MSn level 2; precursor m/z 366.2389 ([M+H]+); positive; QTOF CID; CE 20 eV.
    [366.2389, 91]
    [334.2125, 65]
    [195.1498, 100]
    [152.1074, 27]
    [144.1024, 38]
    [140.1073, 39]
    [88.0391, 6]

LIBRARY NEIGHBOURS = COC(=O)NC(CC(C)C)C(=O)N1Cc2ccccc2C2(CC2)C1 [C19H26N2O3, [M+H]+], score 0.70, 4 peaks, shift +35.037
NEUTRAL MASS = 365.2315
CANDIDATE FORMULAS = C19H31N3O4 (+0.5 ppm), C17H33F2N3OS (+1.0 ppm), C13H32N7O3P (+3.3 ppm), C17H30F3N3O2 (+7.2 ppm), C14H29F2N7O2 (-9.5 ppm); 26 CHNOPSFCl formulas within 10 ppm
FORMULA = C19H31N3O4
FRAGMENTS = 334.2125 C18H28N3O3+, 195.1498 C11H19N2O+, 152.1074 C9H14NO+, 144.1024 C7H14NO2+, 140.1073 C8H14NO+, 88.0391 C3H6NO2+
NEUTRAL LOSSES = CH4O (methanol) to 334.2125
NAME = methyl N-[1-(1-cyclopropyl-2-oxo-decahydro-1,6-naphthyridin-6-yl)-4-methyl-1-oxopentan-2-yl]carbamate
SMILES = COC(=O)NC(CC(C)C)C(=O)N1CCC2C(CCC(=O)N2C2CC2)C1
